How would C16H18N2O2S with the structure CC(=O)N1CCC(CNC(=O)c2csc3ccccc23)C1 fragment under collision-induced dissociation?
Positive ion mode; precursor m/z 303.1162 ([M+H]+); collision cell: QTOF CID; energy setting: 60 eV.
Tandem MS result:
| m/z | intensità | assegnazione |
| --- | --- | --- |
| 89.0397 | 752 |  |
| 133.0114 | 999 | C8H5S+ |
| 161.0065 | 851 | C9H5OS+ |
CCS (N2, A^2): 171.1
